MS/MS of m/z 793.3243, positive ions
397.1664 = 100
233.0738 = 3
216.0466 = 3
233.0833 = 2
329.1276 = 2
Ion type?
[2M+H]+
Formula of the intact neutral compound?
C21H21FN4O3
Precursor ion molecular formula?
C42H43F2N8O6+
Translate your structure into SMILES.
O=C(NC1CC(Cn2ccnc2)CC1O)c1ccc(Oc2ccc(F)cc2)nc1
MS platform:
Bruker timsTOF Pro 2
Collision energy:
stepped 20/40/60 eV
Collision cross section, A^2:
273.4
